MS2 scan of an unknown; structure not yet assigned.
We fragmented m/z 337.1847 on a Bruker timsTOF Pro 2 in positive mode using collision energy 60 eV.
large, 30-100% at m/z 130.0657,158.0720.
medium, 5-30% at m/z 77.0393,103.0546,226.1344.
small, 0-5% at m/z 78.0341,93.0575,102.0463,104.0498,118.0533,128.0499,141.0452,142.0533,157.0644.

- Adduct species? [M+H]+
- What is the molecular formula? C17H22F2N4O
- SMILES: OCC(F)(F)CNCc1cn(C2CCCC2)nc1-c1ccccn1
